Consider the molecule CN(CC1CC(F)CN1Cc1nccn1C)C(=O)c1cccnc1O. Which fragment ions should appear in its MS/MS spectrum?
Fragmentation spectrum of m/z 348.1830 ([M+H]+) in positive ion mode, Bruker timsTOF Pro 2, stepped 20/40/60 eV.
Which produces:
intense: 95.0612, 348.1844 [C17H23FN5O2+]. moderate: 94.0660, 114.0720 [C6H9FN+], 122.0244 [C6H4NO2+], 196.1253 [C10H15FN3+], 223.0884 [C11H12FN2O2+], 227.1673 [C11H20FN4+], 266.1308 [C13H17FN3O2+], 330.1736 [C17H21FN5O+]. faint: 102.0720 [C5H9FN+], 145.1146 [C7H14FN2+], 236.1201 [C12H15FN3O+].
CCS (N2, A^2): 173.5
